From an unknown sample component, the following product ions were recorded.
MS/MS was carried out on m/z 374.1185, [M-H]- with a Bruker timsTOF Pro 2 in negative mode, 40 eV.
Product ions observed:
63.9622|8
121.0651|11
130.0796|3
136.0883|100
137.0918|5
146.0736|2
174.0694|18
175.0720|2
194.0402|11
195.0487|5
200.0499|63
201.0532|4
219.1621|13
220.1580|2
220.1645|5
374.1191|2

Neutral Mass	375.1253
Precursor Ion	C18H20N3O4S-
Fragments	200.0499 C7H10N3O2S-, 195.0487 C10H11O2S-, 174.0694 C6H12N3OS-, 136.0883 C7H10N3-, 130.0796 C10H10-, 121.0651 C8H9O-, 63.9622 O2S-
Formula	C18H21N3O4S
Rdbe	10
Groups	carboxylic acid, aniline nitrogen, sulfonamide, benzene ring, pyrazole
Smiles	Cn1cc(NS(=O)(=O)c2cc(C(=O)O)cc3c2CCCC3)c(C2CC2)n1
